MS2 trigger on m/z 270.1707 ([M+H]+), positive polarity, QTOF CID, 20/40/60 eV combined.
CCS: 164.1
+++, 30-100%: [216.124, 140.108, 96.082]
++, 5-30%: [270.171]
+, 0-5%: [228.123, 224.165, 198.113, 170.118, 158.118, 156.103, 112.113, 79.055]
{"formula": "C14H23NO4", "smiles": "O=C(O)CC1CCCN(C(=O)COCC2CC2)CC1"}
